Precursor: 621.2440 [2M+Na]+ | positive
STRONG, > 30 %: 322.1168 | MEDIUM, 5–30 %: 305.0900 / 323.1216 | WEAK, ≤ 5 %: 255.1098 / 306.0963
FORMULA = C16H17N3O3
SMILES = Cc1cccc(NC(=O)c2coc(CC3CC3)n2)c1C(N)=O
INSTRUMENT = Bruker timsTOF Pro 2
COLLISION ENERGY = 60 eV
CCS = 257.6
